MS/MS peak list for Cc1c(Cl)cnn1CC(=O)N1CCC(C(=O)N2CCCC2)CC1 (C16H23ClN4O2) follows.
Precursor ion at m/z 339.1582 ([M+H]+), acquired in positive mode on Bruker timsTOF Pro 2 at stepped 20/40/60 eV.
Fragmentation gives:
339.1599 (100, C16H24ClN4O2+), 129.0220 (55, C5H6ClN2+), 127.0124 (40), 169.0601 (15), 112.0761 (10, C6H10NO+), 183.1486 (8, C10H19N2O+), 72.0812 (8, C4H10N+), 96.0807 (7, C6H10N+)
CCS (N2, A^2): 271.7
